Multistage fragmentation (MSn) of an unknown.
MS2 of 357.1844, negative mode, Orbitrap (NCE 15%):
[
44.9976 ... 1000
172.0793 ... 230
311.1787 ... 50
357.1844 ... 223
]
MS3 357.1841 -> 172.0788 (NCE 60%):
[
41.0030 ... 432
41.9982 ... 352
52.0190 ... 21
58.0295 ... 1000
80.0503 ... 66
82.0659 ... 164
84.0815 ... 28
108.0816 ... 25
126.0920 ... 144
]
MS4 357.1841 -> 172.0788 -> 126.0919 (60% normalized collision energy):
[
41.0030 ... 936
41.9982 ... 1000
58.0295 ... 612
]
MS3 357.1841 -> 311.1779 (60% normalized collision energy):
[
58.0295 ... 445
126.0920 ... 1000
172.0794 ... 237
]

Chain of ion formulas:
C17H29N2O4S- -(C9H15NO3)-> C8H14NOS- -(CH2S)-> C7H12NO-
C17H29N2O4S- -(CH2O2)-> C16H27N2O2S-
ADDUCT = [M+HCOO]-
FORMULA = C16H28N2O2S
SMILES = O=C(CCSCCC(=O)NC1CCCC1)NC1CCCC1
